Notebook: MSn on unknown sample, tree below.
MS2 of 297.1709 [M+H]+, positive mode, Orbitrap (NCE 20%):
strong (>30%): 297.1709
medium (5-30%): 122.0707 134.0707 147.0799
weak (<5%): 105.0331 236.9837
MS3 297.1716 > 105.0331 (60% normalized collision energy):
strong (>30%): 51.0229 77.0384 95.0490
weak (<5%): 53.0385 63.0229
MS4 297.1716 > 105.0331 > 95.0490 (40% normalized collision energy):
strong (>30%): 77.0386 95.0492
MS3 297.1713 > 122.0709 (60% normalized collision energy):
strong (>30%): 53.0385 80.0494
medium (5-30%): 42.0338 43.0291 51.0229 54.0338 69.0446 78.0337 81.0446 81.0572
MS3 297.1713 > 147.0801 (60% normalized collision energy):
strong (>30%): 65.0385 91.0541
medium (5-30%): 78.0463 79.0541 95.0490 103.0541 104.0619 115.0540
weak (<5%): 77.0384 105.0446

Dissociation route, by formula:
C17H21N4O+ -(C10H16N4)-> C7H5O+
C17H21N4O+ -(C11H13NO)-> C6H8N3+
C17H21N4O+ -(C7H10N4)-> C10H11O+
- Suggest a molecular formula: C17H20N4O
- Which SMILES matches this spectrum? CC(C)c1ccc(C(=O)N2CCc3nc(N)ncc3C2)cc1
- Name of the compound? 6-[4-(propan-2-yl)benzoyl]-5H,6H,7H,8H-pyrido[4,3-d]pyrimidin-2-amine
